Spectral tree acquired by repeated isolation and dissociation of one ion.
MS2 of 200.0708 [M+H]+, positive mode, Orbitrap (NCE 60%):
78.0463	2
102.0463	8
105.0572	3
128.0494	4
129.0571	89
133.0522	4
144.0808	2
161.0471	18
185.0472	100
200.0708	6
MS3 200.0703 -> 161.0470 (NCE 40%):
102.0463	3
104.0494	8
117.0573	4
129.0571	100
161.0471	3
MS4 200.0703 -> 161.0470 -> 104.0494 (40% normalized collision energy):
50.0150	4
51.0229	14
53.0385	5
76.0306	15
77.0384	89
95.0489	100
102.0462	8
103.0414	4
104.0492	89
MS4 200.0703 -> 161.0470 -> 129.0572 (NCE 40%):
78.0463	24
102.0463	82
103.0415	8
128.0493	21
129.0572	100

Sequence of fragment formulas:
C12H10NO2+ -(C3H3)-> C9H7NO2+ -(O2)-> C9H7N+
1. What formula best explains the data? C12H9NO2
2. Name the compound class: Organoheterocyclic compounds > Quinolines and derivatives > Furanoquinolines
3. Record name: Dictamnine
4. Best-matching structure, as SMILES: COc1c2ccccc2nc2occc12
5. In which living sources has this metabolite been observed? Dictamnus dasycarpus, Ruta graveolens, Dictamnus albus, Zanthoxylum simulans and 55 more
